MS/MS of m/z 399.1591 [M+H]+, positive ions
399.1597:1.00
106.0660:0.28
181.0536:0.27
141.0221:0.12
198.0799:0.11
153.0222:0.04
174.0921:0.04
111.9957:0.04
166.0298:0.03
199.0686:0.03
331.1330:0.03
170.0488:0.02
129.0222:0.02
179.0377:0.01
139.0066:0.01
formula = C21H23ClN4O2
smiles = O=C(Cc1ccc(NC(=O)C2CC2)cc1)NC1CCN(c2ncccc2Cl)C1
instrument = Bruker timsTOF Pro 2
collision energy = 20/40/60 eV combined
ccs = 187.3
